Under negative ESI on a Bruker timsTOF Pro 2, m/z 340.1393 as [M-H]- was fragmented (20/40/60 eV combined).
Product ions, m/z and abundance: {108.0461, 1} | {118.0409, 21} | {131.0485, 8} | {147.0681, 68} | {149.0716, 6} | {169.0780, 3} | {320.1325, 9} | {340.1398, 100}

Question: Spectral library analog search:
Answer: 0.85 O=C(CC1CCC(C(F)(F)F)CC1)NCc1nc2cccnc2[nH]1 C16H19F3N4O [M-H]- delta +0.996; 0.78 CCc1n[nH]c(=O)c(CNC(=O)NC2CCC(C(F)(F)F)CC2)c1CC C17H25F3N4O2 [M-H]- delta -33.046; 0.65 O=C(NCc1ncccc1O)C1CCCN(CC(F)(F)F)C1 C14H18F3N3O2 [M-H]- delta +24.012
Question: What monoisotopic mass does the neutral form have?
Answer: 341.1463
Question: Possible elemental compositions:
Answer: C15H18F3N5O (+0.7 ppm), C12H20ClN9O (-4.0 ppm), C10H21F2N7O2S (+5.9 ppm), C9H20F5N5O3 (-6.0 ppm), C9H21ClFN9O2 (-7.3 ppm); 45 CHNOPSFCl formulas within 10 ppm
Question: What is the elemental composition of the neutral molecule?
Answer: C15H18F3N5O
Question: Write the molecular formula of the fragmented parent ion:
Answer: C15H17F3N5O-
Question: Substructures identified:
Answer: amide, tertiary amine, pyridine, piperidine, imidazole, trifluoromethyl
Question: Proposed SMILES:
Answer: O=C(NCc1nc2cccnc2[nH]1)C1CCCN(CC(F)(F)F)C1
